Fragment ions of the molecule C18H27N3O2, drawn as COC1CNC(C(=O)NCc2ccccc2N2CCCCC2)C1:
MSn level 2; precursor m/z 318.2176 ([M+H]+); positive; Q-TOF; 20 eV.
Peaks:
dominant (above 30% of base peak): 174.1282 [C12H16N+], 318.2182 [C18H28N3O2+]
intermediate (5-30%): 100.0764 [C5H10NO+], 157.0977 [C7H13N2O2+], 162.1282 [C11H16N+]
Ion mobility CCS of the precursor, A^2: 179.0
